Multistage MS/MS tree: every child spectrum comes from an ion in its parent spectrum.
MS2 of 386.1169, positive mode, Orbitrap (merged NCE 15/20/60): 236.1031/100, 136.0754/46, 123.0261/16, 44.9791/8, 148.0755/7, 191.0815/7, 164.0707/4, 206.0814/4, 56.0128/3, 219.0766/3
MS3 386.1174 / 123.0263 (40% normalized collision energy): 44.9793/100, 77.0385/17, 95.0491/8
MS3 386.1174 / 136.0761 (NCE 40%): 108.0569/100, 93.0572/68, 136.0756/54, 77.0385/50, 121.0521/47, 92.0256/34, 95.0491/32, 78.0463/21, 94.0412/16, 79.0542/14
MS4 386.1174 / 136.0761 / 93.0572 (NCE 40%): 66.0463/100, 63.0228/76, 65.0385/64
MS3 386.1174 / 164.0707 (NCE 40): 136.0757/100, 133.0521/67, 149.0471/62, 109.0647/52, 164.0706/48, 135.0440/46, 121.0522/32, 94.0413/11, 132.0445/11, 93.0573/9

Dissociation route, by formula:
C19H20N3O4S+, minus C12H13N3O4 gives C7H7S+
C19H20N3O4S+, minus C11H10N2O3S gives C8H10NO+, minus C2H3O gives C6H7N+
C19H20N3O4S+, minus C10H10N2O2S gives C9H10NO2+
Adduct: [M+H]+
Formula: C19H19N3O4S
Smiles: COc1cccc(N2CC(=O)N(NC(=O)CSc3ccccc3)CC2=O)c1
